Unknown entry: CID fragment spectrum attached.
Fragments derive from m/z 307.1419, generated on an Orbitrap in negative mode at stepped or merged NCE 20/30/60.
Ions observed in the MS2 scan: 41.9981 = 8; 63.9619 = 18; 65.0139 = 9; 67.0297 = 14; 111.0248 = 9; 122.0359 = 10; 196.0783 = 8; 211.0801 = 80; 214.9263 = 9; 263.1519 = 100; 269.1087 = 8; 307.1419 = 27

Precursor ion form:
[M-H]-
What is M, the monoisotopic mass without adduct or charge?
308.1485
What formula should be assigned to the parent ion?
C14H19N4O4-
Interpreted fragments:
263.1519 C13H19N4O2-, 122.0359 C5H4N3O-, 67.0297 C3H3N2-
Which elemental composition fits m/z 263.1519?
C13H19N4O2-
What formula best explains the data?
C14H20N4O4
Which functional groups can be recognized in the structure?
carboxylic acid; amide; pyrazole
Structural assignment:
CN(C)C(=O)C1(CNC(=O)c2cc(C(=O)O)[nH]n2)CCCC1
